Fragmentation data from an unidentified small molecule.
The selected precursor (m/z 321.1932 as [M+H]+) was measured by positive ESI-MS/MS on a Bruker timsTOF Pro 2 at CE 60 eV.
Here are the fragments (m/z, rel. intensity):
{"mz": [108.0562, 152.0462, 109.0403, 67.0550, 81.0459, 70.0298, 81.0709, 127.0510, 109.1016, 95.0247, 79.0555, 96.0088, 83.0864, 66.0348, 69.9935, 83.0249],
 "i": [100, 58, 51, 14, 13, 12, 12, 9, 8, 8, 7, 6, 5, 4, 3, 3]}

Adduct [M+H]+ -> M = 321.1932 - 1.0073 = 320.1859 Da
Candidates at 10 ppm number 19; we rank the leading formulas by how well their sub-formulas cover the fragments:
C16H24N4O3 +3.4 ppm, 100%
C10H25N8O2P +6.6 ppm, 81%
C9H21FN10O2 +8.2 ppm, 81%
Record: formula C16H24N4O3; mass accuracy +3.4 ppm; RDBE 7; chosen by fragment support.
Peak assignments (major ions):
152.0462 C6H6N3O2+, loss of C10H19NO
109.0403 C5H5N2O+, loss of C11H20N2O2
108.0562 C5H6N3+, loss of C11H19NO3
81.0459 C4H5N2+, loss of C12H20N2O3
67.0550 C5H7+, loss of C11H18N4O3
For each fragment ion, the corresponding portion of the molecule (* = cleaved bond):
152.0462 *C(=O)Nc1ccnc(OC)n1
109.0403 *c1ccnc(OC)n1
81.0459 *c1ccnc(*)n1
67.0550 *CCCCC*
Pretty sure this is c1cc(NC(=O)N2CCOC(C3CCCCC3)C2)nc(OC)n1 - formula checks out as C16H24N4O3.
Closely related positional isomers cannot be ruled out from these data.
